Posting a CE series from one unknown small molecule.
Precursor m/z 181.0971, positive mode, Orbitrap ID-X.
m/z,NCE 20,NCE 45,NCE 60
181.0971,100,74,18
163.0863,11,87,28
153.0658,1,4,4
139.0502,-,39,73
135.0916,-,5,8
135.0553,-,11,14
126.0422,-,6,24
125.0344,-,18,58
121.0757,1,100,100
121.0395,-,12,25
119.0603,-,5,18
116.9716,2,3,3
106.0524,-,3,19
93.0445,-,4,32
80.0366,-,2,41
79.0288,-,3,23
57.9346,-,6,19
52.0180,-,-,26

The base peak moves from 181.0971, C9H13N2O2+, at the lowest energy to 121.0757, C7H9N2+, at the highest.
Which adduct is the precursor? [M+H]+. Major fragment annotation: 163.0863 C9H11N2O+, 139.0502 C6H7N2O2+, 135.0553 C7H7N2O+, 126.0422 C5H6N2O2+, 125.0344 C5H5N2O2+, 121.0757 C7H9N2+, 121.0395 C6H5N2O+, 119.0603 C7H7N2+. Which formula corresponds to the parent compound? C9H12N2O2. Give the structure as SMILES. CC1CCCc2ncc(C(=O)O)n21.
